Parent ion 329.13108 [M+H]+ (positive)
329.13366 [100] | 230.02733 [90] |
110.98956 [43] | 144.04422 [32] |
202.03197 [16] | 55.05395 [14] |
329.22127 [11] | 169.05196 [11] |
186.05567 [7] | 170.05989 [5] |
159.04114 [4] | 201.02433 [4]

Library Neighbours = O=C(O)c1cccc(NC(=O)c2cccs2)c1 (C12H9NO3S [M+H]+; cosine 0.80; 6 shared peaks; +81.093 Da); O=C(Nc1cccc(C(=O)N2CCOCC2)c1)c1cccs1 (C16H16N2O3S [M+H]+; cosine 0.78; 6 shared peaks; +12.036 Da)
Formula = C18H20N2O2S
Fragments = 230.02733 C12H8NO2S+, 202.03197 C11H8NOS+, 144.04422 C9H6NO+, 110.98956 C5H3OS+, 55.05395 C4H7+
Smiles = CC1CCN(C(=O)c2cccc(NC(=O)c3cccs3)c2)CC1
Instrument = Orbitrap ID-X
Collision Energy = merged NCE 20/45/60
